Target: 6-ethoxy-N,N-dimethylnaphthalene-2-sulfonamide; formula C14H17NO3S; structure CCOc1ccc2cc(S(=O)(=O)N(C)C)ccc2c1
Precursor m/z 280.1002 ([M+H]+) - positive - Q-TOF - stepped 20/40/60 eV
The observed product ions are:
89.039 : 5
103.055 : 4
114.047 : 5 "C9H6+"
115.055 : 60 "C9H7+"
131.050 : 17
142.042 : 7 "C10H6O+"
143.050 : 58 "C10H7O+"
159.045 : 11
171.081 : 100 "C12H11O+"
187.076 : 28
235.043 : 30 "C12H11O3S+"
